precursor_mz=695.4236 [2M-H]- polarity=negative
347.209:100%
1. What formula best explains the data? C18H28N4O3
2. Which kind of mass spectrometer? Bruker timsTOF Pro 2
3. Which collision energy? 40 eV
4. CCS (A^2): 268.7
